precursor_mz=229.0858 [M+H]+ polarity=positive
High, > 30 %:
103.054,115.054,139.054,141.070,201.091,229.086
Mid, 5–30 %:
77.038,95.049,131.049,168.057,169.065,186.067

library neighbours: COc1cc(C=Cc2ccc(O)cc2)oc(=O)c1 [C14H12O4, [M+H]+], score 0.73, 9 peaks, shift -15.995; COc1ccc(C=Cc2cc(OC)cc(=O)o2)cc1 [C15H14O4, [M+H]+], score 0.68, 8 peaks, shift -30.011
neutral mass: 228.0786
formula: C14H12O3
fragments: 201.091 C13H13O2+; 186.067 C12H10O2+; 169.065 C12H9O+; 168.057 C12H8O+; 103.054 C8H7+
class: Phenylpropanoids and polyketides / Kavalactones
np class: Shikimates and Phenylpropanoids; Styrylpyrones; Kavalactones and derivatives
smiles: c1ccccc1C=Cc1cc(OC)cc(=O)o1
name: Desmethoxyyangonin
instrument: Orbitrap ID-X, MSn scans merged into one pseudo-MS2
collision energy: stepped or merged NCE 20/30/40/45/60
